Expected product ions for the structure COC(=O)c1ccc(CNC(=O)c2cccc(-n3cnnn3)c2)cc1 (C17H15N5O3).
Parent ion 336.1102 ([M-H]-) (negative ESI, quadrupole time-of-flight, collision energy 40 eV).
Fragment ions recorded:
>30%: [117.046 116.038]
5-30%: [142.041 135.045 [C8H7O2-]]
<5%: [230.071 145.040 129.047 120.021 115.031 102.035 [C7H4N-]]
Ion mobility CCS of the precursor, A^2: 187.2
